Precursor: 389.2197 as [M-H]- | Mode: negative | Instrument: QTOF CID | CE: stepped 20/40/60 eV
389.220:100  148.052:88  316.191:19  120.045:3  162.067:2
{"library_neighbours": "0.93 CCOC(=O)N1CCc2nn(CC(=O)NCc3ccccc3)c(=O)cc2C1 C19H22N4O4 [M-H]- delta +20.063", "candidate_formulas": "C20H30N4O4 (+0.7 ppm), C16H26N10O2 (+7.6 ppm), C22H34ClF3 (-8.0 ppm); 47 CHNOPSFCl formulas within 10 ppm", "formula": "C20H30N4O4", "groups": "amide, carbamate, long alkyl chain", "smiles": "CCOC(=O)N1CCc2nn(CC(=O)NC3CCCCCCC3)c(=O)cc2C1"}
